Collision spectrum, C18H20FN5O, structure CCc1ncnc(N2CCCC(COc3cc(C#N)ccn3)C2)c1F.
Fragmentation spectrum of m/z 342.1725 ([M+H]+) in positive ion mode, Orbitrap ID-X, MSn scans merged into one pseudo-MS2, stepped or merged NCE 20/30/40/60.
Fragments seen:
high: 168.0931, 222.1401 | mid: 154.0773, 71.0290, 153.0695, 51.0229, 342.1722, 125.0508, 127.0665, 44.0495, 78.0337, 126.0586, 112.0430 | low: 81.0698, 98.0399, 80.0494, 141.0821, 72.0243, 79.0541
